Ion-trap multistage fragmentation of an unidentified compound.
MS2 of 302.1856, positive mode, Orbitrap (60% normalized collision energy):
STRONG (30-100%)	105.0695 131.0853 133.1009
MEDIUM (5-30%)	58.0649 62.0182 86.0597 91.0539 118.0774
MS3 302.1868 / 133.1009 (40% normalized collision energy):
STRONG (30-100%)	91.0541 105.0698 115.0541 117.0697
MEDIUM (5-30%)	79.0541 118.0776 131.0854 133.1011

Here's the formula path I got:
C17H24N3O2+, minus C7H11N3O2 gives C10H13+
Adduct	[M+H]+
Formula	C17H23N3O2
Smiles	CCc1onc(C)c1NC(=O)NC(C)c1cc(C)cc(C)c1
